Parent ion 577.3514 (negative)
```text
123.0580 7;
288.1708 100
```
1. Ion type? [2M-H]-
2. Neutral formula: C16H23N3O2
3. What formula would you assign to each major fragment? 288.1708 C16H22N3O2-; 123.0580 C6H7N2O-
4. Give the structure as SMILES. O=C(NCc1cncc(O)c1)C1NCCC2CCCCC21
5. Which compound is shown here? N-[(5-hydroxypyridin-3-yl)methyl]-decahydroisoquinoline-1-carboxamide
6. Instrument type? Bruker timsTOF Pro 2
7. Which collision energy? 60 eV
8. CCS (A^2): 235.4
